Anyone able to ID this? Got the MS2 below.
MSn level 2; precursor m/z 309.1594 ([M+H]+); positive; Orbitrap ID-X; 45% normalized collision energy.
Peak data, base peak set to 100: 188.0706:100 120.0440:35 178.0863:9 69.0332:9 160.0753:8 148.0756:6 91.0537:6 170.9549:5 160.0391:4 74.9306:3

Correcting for [M+H]+, the parent compound comes out at 309.1594 - 1.0073 = 308.1521 Da.
Within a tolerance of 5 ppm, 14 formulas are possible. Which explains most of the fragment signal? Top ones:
C9H18F2N8O2 +0.1 ppm, 71%
C19H20N2O2 -1.1 ppm, 92%
C16H21FN2O3 -4.9 ppm, 92%
Equal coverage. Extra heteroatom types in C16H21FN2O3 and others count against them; C19H20N2O2 stands (-1.1 ppm, RDBE 11).
With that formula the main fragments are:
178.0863 C10H12NO2+, loss of C9H9N
160.0753 C10H10NO+, loss of C9H11NO
160.0391 C9H6NO2+, loss of C10H15N
148.0756 C9H10NO+, loss of C10H11NO
120.0440 C7H6NO+, loss of C12H15NO
91.0537 C7H7+, loss of C12H14N2O2; benzyl/tropylium
Parts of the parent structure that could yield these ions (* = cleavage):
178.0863 *CC(=O)Nc1ccccc1OCC
148.0756 *CCC(=O)Nc1ccccc1*
The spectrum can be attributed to N-(2-ETHOXYPHENYL)-3-(1H-INDOL-4-YL)PROPANAMIDE, C19H20N2O2, CCOc1ccccc1NC(=O)CCc1cccc2[nH]ccc12.
